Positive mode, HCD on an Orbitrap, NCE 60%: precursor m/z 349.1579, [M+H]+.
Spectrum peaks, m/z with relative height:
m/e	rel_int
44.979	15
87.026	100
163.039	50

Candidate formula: C18H24N2O3S
MS2 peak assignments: 163.039 C9H7O3+; 87.026 C4H7S+; 44.979 CHS+
Loss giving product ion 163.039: C9H18N2S
In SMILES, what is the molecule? COC(=O)c1ccc(C(=O)N2CCCN(C3CCSC3)CC2)cc1
